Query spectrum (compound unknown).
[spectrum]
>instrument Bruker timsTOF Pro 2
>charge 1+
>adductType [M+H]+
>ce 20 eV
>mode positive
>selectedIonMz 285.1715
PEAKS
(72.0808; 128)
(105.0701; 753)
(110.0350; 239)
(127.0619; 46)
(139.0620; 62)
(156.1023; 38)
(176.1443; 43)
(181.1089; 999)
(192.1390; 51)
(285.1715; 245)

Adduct [M+H]+ -> M = 285.1715 - 1.0073 = 284.1642 Da
Even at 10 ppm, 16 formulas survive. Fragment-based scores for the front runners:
C16H20N4O +1.8 ppm, 100%
C13H21FN4O2 -2.2 ppm, 100%
C9H17FN10 +7.2 ppm, 82%
Tie-break: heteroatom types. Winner C16H20N4O (+1.8 ppm, RDBE 9); runner-up C13H21FN4O2 needs more element kinds.
Fragment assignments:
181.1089 C8H13N4O+, loss of C8H8
176.1443 C12H18N+, loss of C4H3N3O
139.0620 C5H7N4O+, loss of C11H14
127.0619 C4H7N4O+, loss of C12H14
110.0350 C4H4N3O+, loss of C12H17N
105.0701 C8H9+, loss of C8H12N4O
72.0808 C4H10N+, loss of C12H11N3O
Taken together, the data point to CC(c1ccccc1)N(CC1CC1)C(=O)Nc1cn[nH]c1 (C16H20N4O).
